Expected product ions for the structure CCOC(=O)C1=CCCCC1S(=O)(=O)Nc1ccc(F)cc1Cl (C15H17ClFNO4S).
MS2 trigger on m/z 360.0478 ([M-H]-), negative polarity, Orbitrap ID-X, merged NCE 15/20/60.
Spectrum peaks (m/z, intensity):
- Tall, over 30%: 144.002 [C6H4ClFN-], 207.964 [C6H4ClFNO2S-]
- Medium, 5 to 30%: 108.025 [C6H3FN-]
- Short, up to 5%: 142.994, 360.047 [C15H16ClFNO4S-]
